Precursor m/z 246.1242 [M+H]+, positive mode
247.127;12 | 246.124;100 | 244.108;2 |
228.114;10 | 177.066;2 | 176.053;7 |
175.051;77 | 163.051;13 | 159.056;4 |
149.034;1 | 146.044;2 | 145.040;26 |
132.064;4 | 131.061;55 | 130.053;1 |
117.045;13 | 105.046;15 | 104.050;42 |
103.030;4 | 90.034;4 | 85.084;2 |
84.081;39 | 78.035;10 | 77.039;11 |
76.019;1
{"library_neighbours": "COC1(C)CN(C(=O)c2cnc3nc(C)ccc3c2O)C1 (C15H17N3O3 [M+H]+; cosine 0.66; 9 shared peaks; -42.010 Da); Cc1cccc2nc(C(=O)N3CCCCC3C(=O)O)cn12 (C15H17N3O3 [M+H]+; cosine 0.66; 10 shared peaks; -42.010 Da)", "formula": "C13H15N3O2", "smiles": "O=C(O)c1cccn2cc(CN3CCCC3)nc12", "name": "2-(pyrrolidin-1-ylmethyl)imidazo[1,2-a]pyridine-8-carboxylic acid", "instrument": "Bruker timsTOF Pro 2", "collision_energy": "20/40/60 eV combined", "ccs": "154.8"}
